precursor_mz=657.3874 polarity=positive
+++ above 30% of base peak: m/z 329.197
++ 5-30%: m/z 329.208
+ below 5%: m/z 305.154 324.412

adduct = [2M+H]+
formula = C18H24N4O2
instrument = Bruker timsTOF Pro 2
collision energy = stepped 20/40/60 eV
ccs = 276.5
